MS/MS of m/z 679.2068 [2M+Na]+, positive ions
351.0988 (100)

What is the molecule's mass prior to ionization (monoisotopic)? 328.1093
Suggest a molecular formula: C14H20N2O5S
Elemental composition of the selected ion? C28H40N4NaO10S2+
Which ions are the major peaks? 351.0988 C14H20N2NaO5S+
How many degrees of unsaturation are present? 6
MS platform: Bruker timsTOF Pro 2
Collision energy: 20/40/60 eV combined
CCS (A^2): 259.6
